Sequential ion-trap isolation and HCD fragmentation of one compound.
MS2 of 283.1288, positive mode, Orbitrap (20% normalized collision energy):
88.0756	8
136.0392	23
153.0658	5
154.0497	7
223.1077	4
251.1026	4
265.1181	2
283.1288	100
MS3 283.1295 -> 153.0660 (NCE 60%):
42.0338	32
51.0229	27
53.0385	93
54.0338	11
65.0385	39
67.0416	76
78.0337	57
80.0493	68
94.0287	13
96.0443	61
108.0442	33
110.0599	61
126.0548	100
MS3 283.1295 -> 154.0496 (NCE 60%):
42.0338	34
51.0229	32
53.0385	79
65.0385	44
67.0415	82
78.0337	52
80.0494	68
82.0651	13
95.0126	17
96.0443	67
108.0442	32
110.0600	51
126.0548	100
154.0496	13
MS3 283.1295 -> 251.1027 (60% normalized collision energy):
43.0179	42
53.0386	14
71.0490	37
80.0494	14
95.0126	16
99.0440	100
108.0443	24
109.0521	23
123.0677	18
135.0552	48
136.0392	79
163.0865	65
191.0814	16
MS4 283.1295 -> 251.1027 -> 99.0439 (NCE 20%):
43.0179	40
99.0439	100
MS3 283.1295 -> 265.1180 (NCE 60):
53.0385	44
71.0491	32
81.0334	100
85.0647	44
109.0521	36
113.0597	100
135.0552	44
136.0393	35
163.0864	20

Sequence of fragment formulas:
C13H19N2O5+ -(C6H10O3)-> C7H9N2O2+
C13H19N2O5+ -(C6H11NO2)-> C7H8NO3+
C13H19N2O5+ -(CH4O)-> C12H15N2O4+ -(C7H8N2O2)-> C5H7O2+
C13H19N2O5+ -(H2O)-> C13H17N2O4+
{"adduct": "[M+H]+", "formula": "C13H18N2O5", "smiles": "COCC(C)(CC(=O)O)NC(=O)c1ccc(=O)n(C)c1"}
